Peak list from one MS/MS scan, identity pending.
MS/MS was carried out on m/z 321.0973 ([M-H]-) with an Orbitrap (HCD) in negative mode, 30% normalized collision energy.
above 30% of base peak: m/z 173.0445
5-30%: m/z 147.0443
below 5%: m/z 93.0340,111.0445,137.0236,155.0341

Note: [M-H]- assumed; M = 321.0973 + 1.0073 = 322.1046 Da.
We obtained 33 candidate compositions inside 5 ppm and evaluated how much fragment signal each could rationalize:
C10H19N4O6P +1.1 ppm, 100%
C14H20F2O4S -1.4 ppm, 100%
C16H18O7 -2.1 ppm, 100%
C9H15FN6O6 +2.7 ppm, 100%
C9H18N6O5S -4.2 ppm, 100%
Fragment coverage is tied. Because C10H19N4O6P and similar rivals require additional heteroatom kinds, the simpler C16H18O7 is chosen (-2.1 ppm; RDBE 8).
Given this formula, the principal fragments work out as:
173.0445 C7H9O5-, loss of C9H8O2
155.0341 C7H7O4-, loss of C9H10O3
147.0443 C9H7O2-, loss of C7H10O5
137.0236 C7H5O3-, loss of C9H12O4
93.0340 C6H5O-, loss of C10H12O6
Structural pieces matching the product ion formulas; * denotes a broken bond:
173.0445 *C1C(O)CC(O)(C(=O)O)CC1O
147.0443 *OC(=O)C=Cc1ccccc1
Biosynthetic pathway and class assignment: Shikimates and Phenylpropanoids; Phenylpropanoids (C6-C3); Cinnamic acids and derivatives
Source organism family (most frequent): Santalaceae
The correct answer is 4-O-Cinnamoylquinic acid, C16H18O7, SMILES O=C(C=Cc1ccccc1)OC1C(O)CC(O)(C(=O)O)CC1O.
